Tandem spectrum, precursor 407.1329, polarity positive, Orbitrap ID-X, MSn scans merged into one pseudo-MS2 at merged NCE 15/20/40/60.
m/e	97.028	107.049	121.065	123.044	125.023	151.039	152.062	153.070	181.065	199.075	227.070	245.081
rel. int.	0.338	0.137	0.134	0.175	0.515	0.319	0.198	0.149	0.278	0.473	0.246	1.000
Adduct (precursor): [M+H]+
Calc. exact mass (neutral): 406.1264
MolecularFormula: C20H22O9
Can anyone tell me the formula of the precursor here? C20H23O9+
Peak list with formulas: 245.081 C14H13O4+, 199.075 C13H11O2+, 151.039 C8H7O3+, 125.023 C6H5O3+, 97.028 C5H5O2+
Unsaturation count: 10
What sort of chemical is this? Stilbene glycosides
Structure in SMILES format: OCC1OC(Oc2c(O)cc(O)cc2C=Cc2ccc(O)cc2)C(O)C(O)C1O
